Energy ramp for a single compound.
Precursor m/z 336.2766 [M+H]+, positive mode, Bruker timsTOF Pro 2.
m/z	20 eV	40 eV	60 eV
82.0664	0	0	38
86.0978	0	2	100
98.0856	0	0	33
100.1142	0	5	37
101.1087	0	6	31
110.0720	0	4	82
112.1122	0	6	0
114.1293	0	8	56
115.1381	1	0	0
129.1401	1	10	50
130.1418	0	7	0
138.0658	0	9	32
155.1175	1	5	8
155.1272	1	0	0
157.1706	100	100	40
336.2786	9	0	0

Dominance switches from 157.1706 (C9H21N2+) to 86.0978 (C5H12N+) across the collision energy range.
Q: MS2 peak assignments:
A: 157.1706 C9H21N2+, 138.0658 C6H8N3O+, 129.1401 C7H17N2+, 114.1293 C7H16N+, 110.0720 C5H8N3+, 101.1087 C5H13N2+, 100.1142 C6H14N+, 98.0856 C5H10N2+
Q: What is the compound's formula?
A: C18H33N5O
Q: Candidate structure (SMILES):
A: Cc1nn(C(C)C)c(C)c1NC(=O)N1CCCN(CC(C)C)CC1
